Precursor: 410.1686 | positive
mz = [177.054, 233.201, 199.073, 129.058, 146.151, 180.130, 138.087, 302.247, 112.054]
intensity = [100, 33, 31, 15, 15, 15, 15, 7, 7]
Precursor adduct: [M+H]+
Top-ranked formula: C20H22F3N3O3
What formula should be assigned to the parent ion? C20H23F3N3O3+
Give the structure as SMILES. O=C(NCC1(c2ccc(C(F)(F)F)cc2)CC1)Nc1cc(C2CCOCC2)on1
Which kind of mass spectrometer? Bruker timsTOF Pro 2
Which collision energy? 40 eV
CCS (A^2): 261.8
